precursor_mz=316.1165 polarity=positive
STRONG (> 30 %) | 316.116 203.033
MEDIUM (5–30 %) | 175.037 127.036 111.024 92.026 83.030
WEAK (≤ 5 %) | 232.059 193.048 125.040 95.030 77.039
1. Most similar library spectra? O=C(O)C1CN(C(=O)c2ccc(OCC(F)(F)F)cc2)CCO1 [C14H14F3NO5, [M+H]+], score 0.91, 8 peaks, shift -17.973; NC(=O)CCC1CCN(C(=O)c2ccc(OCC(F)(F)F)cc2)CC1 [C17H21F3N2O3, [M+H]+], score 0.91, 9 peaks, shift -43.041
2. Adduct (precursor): [M+H]+
3. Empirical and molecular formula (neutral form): C15H16F3NO3
4. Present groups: amide; benzene ring; trifluoromethyl
5. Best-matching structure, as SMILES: O=C(c1cccc(OCC(F)(F)F)c1)N1CC2(CCOC2)C1
6. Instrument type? Bruker timsTOF Pro 2
7. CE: stepped 20/40/60 eV
8. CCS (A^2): 173.1
